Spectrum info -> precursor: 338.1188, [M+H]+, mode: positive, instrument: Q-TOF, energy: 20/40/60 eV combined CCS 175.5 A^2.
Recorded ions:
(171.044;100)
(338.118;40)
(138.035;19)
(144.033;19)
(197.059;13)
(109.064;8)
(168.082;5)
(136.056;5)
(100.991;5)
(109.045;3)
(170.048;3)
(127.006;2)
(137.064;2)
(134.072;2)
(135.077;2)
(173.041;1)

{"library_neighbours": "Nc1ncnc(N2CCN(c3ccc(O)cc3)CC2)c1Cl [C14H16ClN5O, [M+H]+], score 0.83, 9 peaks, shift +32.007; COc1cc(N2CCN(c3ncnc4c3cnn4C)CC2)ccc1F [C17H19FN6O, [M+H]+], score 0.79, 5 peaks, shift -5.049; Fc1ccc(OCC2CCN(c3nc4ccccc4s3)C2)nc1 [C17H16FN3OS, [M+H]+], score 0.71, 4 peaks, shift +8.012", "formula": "C15H17ClFN5O", "diagnostic_ions": "109.045 = fluorobenzyl", "smiles": "COc1cc(F)ccc1N1CCN(c2ncnc(N)c2Cl)CC1"}
